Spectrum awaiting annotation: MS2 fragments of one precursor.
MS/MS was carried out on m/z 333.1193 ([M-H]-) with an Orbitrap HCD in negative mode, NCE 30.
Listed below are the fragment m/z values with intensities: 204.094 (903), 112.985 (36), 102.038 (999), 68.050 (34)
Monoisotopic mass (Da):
334.1264
Assign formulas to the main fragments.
204.094 C11H11FN3-, 102.038 C4H8NS-, 68.050 C4H6N-
Q: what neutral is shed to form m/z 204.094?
C5H7NOS
Assigned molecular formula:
C16H19FN4OS
Index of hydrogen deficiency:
9
Annotation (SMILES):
n1c(C)cc(C)n1-c1ccc(NC(=O)N2CCSCC2)cc1F
